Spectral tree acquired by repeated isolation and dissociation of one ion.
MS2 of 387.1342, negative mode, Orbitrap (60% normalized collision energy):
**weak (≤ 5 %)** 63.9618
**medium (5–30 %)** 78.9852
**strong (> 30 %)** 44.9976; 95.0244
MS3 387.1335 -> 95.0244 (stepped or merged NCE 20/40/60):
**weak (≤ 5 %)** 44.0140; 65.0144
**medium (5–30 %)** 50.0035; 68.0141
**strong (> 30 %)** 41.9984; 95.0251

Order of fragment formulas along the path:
C15H23N4O6S- -(C11H20N2O5S)-> C4H3N2O-
- Adduct: [M+HCOO]-
- Elemental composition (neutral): C14H22N4O4S
- Structure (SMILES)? CN(CC(=O)NC1CCC(Oc2ncccn2)CC1)S(C)(=O)=O
